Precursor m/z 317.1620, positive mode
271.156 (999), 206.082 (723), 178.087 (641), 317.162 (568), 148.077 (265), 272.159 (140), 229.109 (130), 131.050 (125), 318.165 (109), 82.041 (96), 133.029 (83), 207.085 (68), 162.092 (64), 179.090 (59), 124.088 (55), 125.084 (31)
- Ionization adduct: [M+H]+
- Which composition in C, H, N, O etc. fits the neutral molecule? C16H20N4O3
- Write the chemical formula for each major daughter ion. 271.156 C15H19N4O+, 229.109 C12H13N4O+, 206.082 C11H12NO3+, 178.087 C10H12NO2+, 148.077 C9H10NO+
- Detected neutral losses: CH2O2 (formic acid (or H2O + CO)) to 271.156
- Deduced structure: CC(C)n1ncnc1CN1CCOc2ccccc2C1C(=O)O
- Instrument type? Bruker timsTOF Pro 2
- Collision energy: 20/40/60 eV combined
- CCS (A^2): 172.1
